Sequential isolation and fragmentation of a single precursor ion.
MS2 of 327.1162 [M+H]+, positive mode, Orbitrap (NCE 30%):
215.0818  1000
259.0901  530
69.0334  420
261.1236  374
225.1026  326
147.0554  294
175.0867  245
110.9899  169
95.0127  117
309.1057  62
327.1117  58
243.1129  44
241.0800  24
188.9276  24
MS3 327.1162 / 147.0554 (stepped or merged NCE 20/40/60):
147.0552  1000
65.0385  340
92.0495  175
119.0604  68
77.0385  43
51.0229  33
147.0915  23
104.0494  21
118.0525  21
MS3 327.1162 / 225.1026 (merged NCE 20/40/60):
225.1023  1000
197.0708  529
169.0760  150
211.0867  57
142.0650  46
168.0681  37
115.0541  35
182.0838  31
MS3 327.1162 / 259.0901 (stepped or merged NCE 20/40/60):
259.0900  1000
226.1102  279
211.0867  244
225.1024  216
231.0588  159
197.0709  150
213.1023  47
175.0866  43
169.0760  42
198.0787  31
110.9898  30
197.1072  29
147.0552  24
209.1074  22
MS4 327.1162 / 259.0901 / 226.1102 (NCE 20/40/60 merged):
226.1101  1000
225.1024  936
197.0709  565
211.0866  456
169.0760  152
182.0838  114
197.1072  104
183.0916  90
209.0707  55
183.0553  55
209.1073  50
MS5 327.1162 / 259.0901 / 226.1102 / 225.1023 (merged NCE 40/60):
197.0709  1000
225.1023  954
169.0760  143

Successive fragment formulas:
C18H19N2O2S+, minus C4H6OS gives C14H13N2O+
C18H19N2O2S+, minus C4H4O gives C14H15N2OS+, minus HS gives C14H14N2O+, minus H gives C14H13N2O+
{"formula": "C18H18N2O2S", "smiles": "O=C(Nc1ccc2c(c1)N(C(=O)c1cccs1)CCC2)C1CC1"}
